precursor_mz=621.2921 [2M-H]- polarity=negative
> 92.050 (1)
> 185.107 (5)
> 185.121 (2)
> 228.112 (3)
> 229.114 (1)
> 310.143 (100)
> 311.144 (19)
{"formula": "C15H17N7O", "smiles": "CC(C)c1cc(C(=O)NCc2nnn[nH]2)nn1-c1ccccc1", "instrument": "Bruker timsTOF Pro 2", "collision_energy": "stepped 20/40/60 eV", "ccs": "240.8"}
